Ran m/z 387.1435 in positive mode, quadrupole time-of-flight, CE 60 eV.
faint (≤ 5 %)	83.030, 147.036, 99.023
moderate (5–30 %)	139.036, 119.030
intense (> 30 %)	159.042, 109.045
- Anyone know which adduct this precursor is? [M+H]+
- What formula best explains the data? C20H17F3N4O
- SMILES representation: CCCc1nc2c3ccccc3n(Cc3cccc(C(F)(F)F)c3)c(=O)n2n1
- Compound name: 2-propyl-6-{[3-(trifluoromethyl)phenyl]methyl}-5H,6H-[1,2,4]triazolo[1,5-c]quinazolin-5-one
